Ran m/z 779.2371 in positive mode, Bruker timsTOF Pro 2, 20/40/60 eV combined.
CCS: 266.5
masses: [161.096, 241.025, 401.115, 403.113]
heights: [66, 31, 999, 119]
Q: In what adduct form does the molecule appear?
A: [2M+Na]+
Q: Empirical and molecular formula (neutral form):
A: C18H22N2O5S
Q: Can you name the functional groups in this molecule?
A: amide; methoxy; sulfonamide; benzene ring; furan
Q: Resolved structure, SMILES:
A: c1cc(C(NC(=O)c2ccc(CNS(C)(=O)=O)o2)C2CC2)ccc1OC
